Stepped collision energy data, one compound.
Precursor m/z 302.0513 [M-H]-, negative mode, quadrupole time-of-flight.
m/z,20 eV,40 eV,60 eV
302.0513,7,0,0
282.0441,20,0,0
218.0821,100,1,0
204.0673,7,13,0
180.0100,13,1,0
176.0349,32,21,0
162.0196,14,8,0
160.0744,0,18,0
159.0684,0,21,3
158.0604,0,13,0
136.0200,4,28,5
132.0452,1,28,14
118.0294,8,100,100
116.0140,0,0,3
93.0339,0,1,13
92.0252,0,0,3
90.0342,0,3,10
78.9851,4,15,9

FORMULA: C12H14FNO5S
SMILES: CC(C)(C(=O)Nc1cc(C(=O)O)ccc1F)S(C)(=O)=O
